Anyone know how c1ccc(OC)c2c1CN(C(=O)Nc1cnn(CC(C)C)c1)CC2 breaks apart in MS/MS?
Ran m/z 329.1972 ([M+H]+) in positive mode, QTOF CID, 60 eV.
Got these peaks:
| m/z | rel. int. |
|---|---|
| 79.055 | 8 |
| 82.041 | 10 |
| 91.055 | 18 |
| 103.055 | 8 |
| 105.070 | 27 |
| 110.035 | 100 |
| 115.055 | 10 |
| 117.063 | 18 |
| 135.081 | 16 |
| 146.061 | 15 |
| 147.068 | 17 |
| 175.063 | 17 |
CCS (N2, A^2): 191.6
